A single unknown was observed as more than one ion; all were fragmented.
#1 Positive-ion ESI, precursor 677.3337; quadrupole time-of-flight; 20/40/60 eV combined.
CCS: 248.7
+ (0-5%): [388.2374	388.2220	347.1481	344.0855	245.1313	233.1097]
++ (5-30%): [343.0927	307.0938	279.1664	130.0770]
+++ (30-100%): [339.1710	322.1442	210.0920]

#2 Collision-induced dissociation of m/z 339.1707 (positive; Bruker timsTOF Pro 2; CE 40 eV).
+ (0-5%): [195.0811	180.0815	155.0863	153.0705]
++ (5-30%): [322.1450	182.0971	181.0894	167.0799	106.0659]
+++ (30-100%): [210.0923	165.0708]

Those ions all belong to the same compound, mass 338.1632 from 677.3337 as [2M+H]+; 338.1634 from 339.1707 as [M+H]+.
Formula: C20H22N2O3
Fragments: from the [2M+H]+ precursor, 339.1710 C20H23N2O3+, 322.1442 C20H20NO3+, 210.0920 C14H12NO+
Smiles: NCc1ccc(-c2cccc(C(=O)NC3CCC(C(=O)O)C3)c2)cc1
